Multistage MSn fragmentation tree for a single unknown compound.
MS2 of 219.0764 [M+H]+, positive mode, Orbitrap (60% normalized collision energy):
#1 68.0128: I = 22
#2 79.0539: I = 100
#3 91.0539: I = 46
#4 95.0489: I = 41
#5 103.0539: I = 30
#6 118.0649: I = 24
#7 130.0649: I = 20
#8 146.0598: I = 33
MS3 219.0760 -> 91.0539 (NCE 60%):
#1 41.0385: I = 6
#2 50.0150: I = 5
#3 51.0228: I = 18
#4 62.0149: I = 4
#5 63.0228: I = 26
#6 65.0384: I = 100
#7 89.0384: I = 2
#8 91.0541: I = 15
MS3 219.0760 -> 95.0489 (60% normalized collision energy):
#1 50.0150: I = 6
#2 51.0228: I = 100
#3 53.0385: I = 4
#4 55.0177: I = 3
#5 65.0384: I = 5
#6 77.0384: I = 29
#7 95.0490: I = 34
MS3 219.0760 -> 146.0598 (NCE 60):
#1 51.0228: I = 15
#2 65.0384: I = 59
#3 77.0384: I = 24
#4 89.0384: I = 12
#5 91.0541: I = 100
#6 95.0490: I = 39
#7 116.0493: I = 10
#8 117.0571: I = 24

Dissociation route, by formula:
C11H11N2O3+ -(C4H4N2O3)-> C7H7+
Q: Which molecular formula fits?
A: C11H10N2O3
Q: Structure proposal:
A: Cc1ccc(-n2[nH]c(C(=O)O)cc2=O)cc1
